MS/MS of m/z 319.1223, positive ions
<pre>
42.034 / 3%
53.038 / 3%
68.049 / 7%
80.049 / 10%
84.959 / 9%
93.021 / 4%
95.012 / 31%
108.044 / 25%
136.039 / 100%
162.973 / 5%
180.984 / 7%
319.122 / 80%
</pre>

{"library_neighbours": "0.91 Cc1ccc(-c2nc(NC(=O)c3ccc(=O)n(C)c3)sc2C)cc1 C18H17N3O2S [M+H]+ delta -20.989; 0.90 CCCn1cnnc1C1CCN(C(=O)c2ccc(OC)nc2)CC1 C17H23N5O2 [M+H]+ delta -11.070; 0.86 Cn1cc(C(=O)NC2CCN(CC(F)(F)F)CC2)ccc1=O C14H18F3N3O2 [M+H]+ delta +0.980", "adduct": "[M+H]+", "neutral_mass": "318.1150", "formula": "C15H18N4O2S", "precursor_ion": "C15H19N4O2S+", "fragments": "136.039 C7H6NO2+, 108.044 C6H6NO+, 80.049 C5H6N+, 68.049 C4H6N+, 53.038 C4H5+", "rdbe": "9", "groups": "amide, methoxy, pyridine, piperazine, thiazole", "smiles": "COc1ccc(C(=O)N2CCN(c3nc(C)cs3)CC2)cn1", "instrument": "Orbitrap ID-X", "collision_energy": "merged NCE 15/20/30/60"}
